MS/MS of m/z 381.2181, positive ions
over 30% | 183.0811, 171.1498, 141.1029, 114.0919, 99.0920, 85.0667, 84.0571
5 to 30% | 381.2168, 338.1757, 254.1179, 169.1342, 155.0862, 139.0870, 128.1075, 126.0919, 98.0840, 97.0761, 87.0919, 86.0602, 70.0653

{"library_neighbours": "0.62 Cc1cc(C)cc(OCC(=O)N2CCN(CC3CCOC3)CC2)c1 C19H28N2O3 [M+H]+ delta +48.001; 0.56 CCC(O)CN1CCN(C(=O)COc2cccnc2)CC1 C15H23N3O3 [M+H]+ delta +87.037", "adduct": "[M+H]+", "formula": "C23H28N2O3", "precursor_ion": "C23H29N2O3+", "fragments": "141.1029 C7H13N2O+, 114.0919 C6H12NO+, 99.0920 C5H11N2+", "groups": "amide; tertiary amine; benzene ring; piperazine", "smiles": "C1COC(CN2CCN(C(=O)COc3ccc(-c4ccccc4)cc3)CC2)C1", "instrument": "Bruker timsTOF Pro 2", "collision_energy": "40 eV", "ccs": "195.4"}
